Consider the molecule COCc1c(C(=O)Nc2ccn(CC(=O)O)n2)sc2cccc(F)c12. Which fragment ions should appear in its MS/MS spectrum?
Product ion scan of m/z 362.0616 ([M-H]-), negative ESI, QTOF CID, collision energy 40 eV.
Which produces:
strong (>30%): 165.018 [C9H6FS-] 195.029 [C10H8FOS-]
medium (5-30%): 122.037 [C5H4N3O-] 145.013 151.002 [C8H4FS-] 157.011 [C10H5S-] 164.011 177.018 [C10H6FS-] 198.038 206.008 [C10H5FNOS-] 263.029 266.039 [C14H8N3OS-]
weak (<5%): 67.030 [C3H3N2-] 94.041 [C4H4N3-] 108.020 [C4H2N3O-] 119.030 177.024 190.997 [C10H4FOS-] 238.020 239.026
Collision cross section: 192.6
